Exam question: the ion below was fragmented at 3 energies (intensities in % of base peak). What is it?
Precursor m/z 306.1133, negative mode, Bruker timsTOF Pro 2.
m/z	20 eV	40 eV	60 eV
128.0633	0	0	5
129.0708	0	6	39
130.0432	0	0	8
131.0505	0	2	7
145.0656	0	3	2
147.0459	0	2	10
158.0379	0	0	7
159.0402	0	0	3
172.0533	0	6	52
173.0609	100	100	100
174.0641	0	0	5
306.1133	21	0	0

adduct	[M-H]-
fragments	173.0609 C11H9O2-, 172.0533 C11H8O2-, 129.0708 C10H9-
formula	C19H17NO3
smiles	Cc1cccc(NC(=O)c2cc(=O)c3c(C)cc(C)cc3o2)c1
